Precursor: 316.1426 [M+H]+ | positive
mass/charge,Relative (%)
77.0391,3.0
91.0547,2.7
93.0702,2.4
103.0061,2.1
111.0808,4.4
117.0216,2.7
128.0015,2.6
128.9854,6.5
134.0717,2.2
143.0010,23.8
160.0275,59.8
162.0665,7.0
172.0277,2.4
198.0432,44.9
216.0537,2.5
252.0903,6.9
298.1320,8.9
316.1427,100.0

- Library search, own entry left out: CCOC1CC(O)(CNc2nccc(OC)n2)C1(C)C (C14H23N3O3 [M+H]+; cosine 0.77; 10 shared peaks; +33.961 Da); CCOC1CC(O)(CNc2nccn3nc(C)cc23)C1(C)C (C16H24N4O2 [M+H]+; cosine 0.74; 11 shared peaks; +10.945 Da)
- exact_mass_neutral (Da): 315.1350
- Formulas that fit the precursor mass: C11H25NO7S (+0.5 ppm), C14H22ClN3O3 (+1.1 ppm), C17H18FN3O2 (-9.5 ppm); 36 CHNOPSFCl formulas within 10 ppm
- Candidate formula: C14H22ClN3O3
- Assign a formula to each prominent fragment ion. 298.1320 C14H21ClN3O2+, 252.0903 C12H15ClN3O+, 198.0432 C8H9ClN3O+, 162.0665 C8H8N3O+, 160.0275 C5H7ClN3O+, 143.0010 C5H4ClN2O+, 128.9854 C4H2ClN2O+, 111.0808 C7H11O+
- Calculate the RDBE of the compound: 5
- Contained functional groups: alcohol, methoxy, pyrimidine, aryl chloride
- SMILES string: CCOC1CC(O)(CNc2nc(OC)ncc2Cl)C1(C)C
- Which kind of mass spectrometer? Bruker timsTOF Pro 2
- CE: 20/40/60 eV combined
- CCS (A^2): 175.4
